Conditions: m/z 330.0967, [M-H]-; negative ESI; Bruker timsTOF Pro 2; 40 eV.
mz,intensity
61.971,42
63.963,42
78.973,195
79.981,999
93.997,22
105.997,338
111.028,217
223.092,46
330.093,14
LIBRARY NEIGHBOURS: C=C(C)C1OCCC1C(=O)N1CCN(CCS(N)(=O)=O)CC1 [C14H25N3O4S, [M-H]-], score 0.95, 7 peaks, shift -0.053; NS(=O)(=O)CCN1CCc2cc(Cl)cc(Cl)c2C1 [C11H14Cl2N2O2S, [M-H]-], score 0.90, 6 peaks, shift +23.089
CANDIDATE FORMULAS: C13H21N3O3S2 (+4.7 ppm), C9H17F3N5O3P (+5.6 ppm), C13H15F6NO2 (+9.9 ppm); 66 CHNOPSFCl formulas within 10 ppm
FORMULA: C13H21N3O3S2
FRAGMENTS: 111.028 C6H7S-, 105.997 C2H4NO2S-, 79.981 H2NO2S-
SMILES: Cc1scc(C(=O)N2CCN(CCS(N)(=O)=O)CC2)c1C
NAME: 2-[4-(4,5-dimethylthiophene-3-carbonyl)piperazin-1-yl]ethane-1-sulfonamide
